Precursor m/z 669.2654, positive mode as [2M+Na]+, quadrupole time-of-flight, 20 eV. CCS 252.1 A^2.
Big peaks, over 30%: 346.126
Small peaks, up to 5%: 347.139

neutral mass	323.1369
formula	C16H21NO6
fragments	346.126 C16H21NNaO6+
rdbe	7
